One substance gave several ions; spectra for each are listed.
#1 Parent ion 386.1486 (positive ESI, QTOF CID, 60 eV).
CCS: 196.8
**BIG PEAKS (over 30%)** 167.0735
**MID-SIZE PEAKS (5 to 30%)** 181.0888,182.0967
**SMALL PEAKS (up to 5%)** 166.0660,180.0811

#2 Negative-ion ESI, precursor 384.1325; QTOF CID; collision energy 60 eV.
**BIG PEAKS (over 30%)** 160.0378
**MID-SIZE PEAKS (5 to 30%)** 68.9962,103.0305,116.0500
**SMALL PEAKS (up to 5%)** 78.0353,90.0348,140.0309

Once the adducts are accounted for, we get 385.1413 from 386.1486 as [M+H]+, 385.1398 from 384.1325 as [M-H]-.
{"formula": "C21H18F3N3O", "fragments": "from the [M+H]+ precursor, 182.0967 C13H12N+, 181.0888 C13H11N+, 167.0735 C12H9N+", "smiles": "Cc1ccc(C(NC(=O)c2ccc(C(F)(F)F)nc2C)c2ccccn2)cc1", "name": "2-methyl-N-[(4-methylphenyl)(pyridin-2-yl)methyl]-6-(trifluoromethyl)pyridine-3-carboxamide"}
